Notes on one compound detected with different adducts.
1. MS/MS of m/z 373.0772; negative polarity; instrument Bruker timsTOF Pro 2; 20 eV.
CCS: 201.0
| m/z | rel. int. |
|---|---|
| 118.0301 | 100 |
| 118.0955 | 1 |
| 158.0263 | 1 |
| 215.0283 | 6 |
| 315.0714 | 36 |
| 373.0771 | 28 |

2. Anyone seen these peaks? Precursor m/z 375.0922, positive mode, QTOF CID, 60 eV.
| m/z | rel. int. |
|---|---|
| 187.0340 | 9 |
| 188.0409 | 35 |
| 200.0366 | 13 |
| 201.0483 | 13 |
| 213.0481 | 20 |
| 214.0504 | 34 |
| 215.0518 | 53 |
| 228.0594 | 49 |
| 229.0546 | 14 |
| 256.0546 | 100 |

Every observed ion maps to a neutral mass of 374.0845 from 373.0772 as [M-H]-; 374.0849 from 375.0922 as [M+H]+.
{"formula": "C20H14N4O2S", "fragments": "from the [M+H]+ precursor, 256.0546 C13H10N3OS+, 228.0594 C12H10N3S+, 201.0483 C11H9N2S+", "smiles": "N#Cc1ccc(OCC(=O)Nc2ccc(-c3cn4ccsc4n3)cc2)cc1"}
